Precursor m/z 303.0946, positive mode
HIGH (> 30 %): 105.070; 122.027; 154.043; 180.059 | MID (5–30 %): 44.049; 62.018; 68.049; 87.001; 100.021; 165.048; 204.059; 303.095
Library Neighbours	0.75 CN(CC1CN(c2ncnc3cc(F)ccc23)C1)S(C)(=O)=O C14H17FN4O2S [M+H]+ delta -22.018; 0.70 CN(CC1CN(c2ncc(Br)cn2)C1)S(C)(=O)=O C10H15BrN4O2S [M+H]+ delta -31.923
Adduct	[M+H]+
Formula	C11H18N4O2S2
Fragments	204.059 C10H10N3S+; 180.059 C8H10N3S+; 154.043 C6H8N3S+; 122.027 C3H8NO2S+; 100.021 C4H6NS+; 87.001 C2H3N2S+; 68.049 C4H6N+; 44.049 C2H6N+
Smiles	CN(CC1CN(c2nc(C3CC3)ns2)C1)S(C)(=O)=O
Instrument	Orbitrap ID-X
Collision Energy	45% (normalized)
